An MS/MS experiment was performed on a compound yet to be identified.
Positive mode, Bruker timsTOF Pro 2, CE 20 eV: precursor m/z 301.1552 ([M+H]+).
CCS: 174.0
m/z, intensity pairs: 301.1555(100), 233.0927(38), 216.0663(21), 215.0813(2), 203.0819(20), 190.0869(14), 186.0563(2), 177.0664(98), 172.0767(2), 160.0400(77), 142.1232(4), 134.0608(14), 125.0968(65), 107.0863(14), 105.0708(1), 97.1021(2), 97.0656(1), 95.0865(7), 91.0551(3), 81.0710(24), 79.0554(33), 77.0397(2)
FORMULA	C17H20N2O3
SMILES	O=C(NC1CCOC2(CCC2)C1)c1cc2cc(O)ccc2[nH]1
